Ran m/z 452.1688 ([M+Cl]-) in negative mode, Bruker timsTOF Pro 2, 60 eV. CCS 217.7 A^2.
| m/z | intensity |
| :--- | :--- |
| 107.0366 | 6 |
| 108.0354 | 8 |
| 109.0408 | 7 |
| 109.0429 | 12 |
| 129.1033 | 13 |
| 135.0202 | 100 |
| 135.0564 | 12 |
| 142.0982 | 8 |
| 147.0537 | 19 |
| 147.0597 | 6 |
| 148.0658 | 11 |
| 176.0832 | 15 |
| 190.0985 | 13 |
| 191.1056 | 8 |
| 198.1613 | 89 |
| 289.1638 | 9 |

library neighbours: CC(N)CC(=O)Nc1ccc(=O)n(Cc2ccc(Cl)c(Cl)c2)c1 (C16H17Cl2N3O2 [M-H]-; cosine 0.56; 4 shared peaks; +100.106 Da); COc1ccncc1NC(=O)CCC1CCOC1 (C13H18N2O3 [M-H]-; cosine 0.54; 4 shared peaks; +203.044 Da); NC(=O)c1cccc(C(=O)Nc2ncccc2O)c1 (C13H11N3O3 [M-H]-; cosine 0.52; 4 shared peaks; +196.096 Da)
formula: C18H26F3N5O3
precursor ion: C18H26ClF3N5O3-
fragments: 198.1613 C10H20N3O-; 190.0985 C10H12N3O-; 176.0832 C9H10N3O-; 135.0202 C6H3N2O2-; 129.1033 C6H13N2O-
smiles: CCC(C)NC(=O)CN1CCN(C(=O)Nc2ccc(OCC(F)(F)F)nc2)CC1
